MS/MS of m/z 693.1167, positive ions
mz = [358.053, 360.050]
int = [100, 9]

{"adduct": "[2M+Na]+", "formula": "C13H15F2NO5S", "instrument": "Bruker timsTOF Pro 2", "collision_energy": "20 eV", "ccs": "247.5"}
